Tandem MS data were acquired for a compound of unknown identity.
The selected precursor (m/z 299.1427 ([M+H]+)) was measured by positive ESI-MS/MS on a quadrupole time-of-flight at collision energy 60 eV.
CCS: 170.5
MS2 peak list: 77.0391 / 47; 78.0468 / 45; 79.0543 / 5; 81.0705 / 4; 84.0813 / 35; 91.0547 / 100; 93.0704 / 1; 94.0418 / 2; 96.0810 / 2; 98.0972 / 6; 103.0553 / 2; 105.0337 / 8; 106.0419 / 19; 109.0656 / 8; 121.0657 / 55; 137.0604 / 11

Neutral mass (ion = [M+H]+): 299.1427 - 1.0073 = 298.1354 Da.
Within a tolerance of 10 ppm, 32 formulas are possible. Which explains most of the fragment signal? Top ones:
C14H22N2O3S +1.0 ppm, 100%
C14H20ClFN4 -2.1 ppm, 98%
C12H19FN6S -7.3 ppm, 100%
C14H19FN2O4 +8.5 ppm, 100%
Tie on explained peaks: C14H22N2O3S vs C12H19FN6S. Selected C14H22N2O3S at +1.0 ppm, RDBE 5.
Fragments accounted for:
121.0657 C8H9O+, loss of C6H14N2O2S
109.0656 C7H9O+, loss of C7H14N2O2S
106.0419 C7H6O+, loss of C7H17N2O2S
105.0337 C7H5O+, loss of C7H18N2O2S
98.0972 C6H12N+, loss of C8H11NO3S
91.0547 C7H7+, loss of C7H16N2O3S
84.0813 C5H10N+, loss of C9H13NO3S; tetrahydropyridinium (piperidine type)
78.0468 C6H6+, loss of C8H17N2O3S
77.0391 C6H5+, loss of C8H18N2O3S; phenyl
The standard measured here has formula C14H22N2O3S and structure C1CCCNC1CNS(=O)(=O)c1ccc(OC)cc1C.
